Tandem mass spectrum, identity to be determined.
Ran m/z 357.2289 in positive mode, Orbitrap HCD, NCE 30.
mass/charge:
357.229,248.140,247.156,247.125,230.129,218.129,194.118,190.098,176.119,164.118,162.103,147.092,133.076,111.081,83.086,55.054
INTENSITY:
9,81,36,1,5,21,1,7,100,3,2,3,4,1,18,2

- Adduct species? [M+H]+
- Mass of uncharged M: 356.2212
- Which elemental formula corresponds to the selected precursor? C20H29N4O2+
- MS2 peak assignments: 247.156 C13H19N4O+, 218.129 C12H16N3O+, 176.119 C10H14N3+
- Identify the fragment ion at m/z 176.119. C10H14N3+
- Neutral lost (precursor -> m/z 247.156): C7H10O
- What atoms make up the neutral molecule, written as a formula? C20H28N4O2
- rdbe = 9
- Functional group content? amide; piperidine; pyrimidine
- Which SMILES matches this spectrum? O=C(C1CN(C(=O)C2CCCCC2)C1)N1CCC(c2ccncn2)CC1
